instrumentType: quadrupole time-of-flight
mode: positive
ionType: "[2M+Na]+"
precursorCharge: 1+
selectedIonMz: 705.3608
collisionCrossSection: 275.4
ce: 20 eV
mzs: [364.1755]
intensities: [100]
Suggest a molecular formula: C18H23N5O2
